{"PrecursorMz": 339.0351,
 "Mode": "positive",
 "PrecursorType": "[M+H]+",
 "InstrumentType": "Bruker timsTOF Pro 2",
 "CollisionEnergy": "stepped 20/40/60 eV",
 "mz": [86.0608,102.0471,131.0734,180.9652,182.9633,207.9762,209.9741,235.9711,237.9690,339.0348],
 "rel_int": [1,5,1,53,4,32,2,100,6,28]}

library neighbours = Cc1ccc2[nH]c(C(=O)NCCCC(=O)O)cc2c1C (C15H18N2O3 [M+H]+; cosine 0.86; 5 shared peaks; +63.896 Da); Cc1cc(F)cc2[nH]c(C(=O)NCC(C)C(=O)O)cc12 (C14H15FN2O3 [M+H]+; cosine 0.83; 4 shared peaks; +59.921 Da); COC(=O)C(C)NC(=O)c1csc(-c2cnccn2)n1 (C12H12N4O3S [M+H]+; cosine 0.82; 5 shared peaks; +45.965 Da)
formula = C14H15BrN2O3
fragments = 235.9711 C10H7BrNO+, 207.9762 C9H7BrN+
groups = amide, alcohol, benzene ring, indole, aryl bromide
name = rac-7-bromo-N-[(3R,4R)-4-hydroxyoxolan-3-yl]-4-methyl-1H-indole-2-carboxamide
smiles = Cc1ccc(Br)c2[nH]c(C(=O)NC3COCC3O)cc12
